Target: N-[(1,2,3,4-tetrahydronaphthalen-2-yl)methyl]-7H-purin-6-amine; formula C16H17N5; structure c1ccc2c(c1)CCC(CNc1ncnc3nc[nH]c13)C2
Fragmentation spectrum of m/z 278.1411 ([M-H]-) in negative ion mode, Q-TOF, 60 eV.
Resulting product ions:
s [>30%]: 117.0210 [C5HN4-] 132.0316 [C5H2N5-] 133.0401 [C5H3N5-]. m [5-30%]: 92.0258 106.0282 107.0365 119.0365 [C5H3N4-] 146.0473 [C6H4N5-].
CCS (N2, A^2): 173.2
